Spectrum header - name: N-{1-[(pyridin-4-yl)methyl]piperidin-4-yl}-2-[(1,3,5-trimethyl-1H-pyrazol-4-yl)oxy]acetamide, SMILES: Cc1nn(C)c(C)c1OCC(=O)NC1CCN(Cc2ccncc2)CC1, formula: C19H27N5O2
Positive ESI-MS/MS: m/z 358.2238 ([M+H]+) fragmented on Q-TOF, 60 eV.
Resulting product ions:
mass=80.0501, height=30
mass=82.0654, height=51
mass=92.0500, height=65
mass=93.0579, height=100
mass=96.0815, height=19
mass=106.0661, height=24
mass=107.0609, height=18
mass=173.1083, height=17
